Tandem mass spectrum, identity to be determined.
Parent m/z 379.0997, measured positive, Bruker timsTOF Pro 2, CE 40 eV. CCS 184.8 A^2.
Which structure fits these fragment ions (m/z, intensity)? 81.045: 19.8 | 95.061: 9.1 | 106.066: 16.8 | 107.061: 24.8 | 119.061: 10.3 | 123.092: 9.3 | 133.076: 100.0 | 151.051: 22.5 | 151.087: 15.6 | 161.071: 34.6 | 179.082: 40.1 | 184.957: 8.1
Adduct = [M+H]+
Fragments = 151.051 C7H7N2O2+, 133.076 C8H9N2+, 107.061 C6H7N2+
Formula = C17H19ClN4O2S
Rdbe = 10
Name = 3-(2-chlorothiophen-3-yl)-5-[(2R,3R)-2-[1-(propan-2-yl)-1H-pyrazol-5-yl]oxan-3-yl]-1,2,4-oxadiazole
Smiles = CC(C)n1nccc1C1OCCCC1c1nc(-c2ccsc2Cl)no1
